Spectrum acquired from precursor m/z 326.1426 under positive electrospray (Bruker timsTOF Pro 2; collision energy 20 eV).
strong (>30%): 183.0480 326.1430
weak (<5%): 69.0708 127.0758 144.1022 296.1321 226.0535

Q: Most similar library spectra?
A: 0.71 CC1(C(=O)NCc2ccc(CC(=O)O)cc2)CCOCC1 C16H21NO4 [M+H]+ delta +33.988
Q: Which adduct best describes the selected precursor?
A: [M+H]+
Q: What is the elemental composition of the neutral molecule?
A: C16H23NO4S
Q: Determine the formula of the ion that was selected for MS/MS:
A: C16H24NO4S+
Q: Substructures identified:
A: amide, sulfone, benzene ring
Q: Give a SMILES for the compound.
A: Cc1ccc(CNC(=O)C2(C(C)C)COC2)cc1S(C)(=O)=O
